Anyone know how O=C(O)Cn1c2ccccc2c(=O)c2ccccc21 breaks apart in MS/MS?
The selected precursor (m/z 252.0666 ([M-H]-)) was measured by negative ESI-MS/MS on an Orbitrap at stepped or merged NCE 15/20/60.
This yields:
ABUNDANT (> 30 %): [208.0759 [C14H10NO-]]
LESS ABUNDANT (5–30 %): [102.0345, 194.0605 [C13H8NO-], 252.0658 [C15H10NO3-]]
